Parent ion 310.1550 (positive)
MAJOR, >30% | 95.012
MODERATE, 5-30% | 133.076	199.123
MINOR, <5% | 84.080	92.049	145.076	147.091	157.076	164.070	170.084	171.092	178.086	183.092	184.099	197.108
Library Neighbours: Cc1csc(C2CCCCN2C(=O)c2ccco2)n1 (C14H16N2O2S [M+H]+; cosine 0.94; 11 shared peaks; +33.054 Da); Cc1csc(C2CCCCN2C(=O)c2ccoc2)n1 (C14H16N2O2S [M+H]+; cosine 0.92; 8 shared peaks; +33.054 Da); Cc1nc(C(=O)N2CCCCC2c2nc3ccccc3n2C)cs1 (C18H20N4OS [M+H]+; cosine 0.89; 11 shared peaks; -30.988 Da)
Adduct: [M+H]+
Formula: C18H19N3O2
Fragments: 199.123 C13H15N2+, 178.086 C10H12NO2+, 171.092 C11H11N2+, 170.084 C11H10N2+, 133.076 C8H9N2+, 95.012 C5H3O2+
Smiles: Cn1c(C2CCCCN2C(=O)c2ccco2)nc2ccccc21
Name: furan-2-yl[2-(1-methyl-1H-benzimidazol-2-yl)piperidin-1-yl]methanone
Instrument: Orbitrap ID-X
Collision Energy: 60% (normalized)
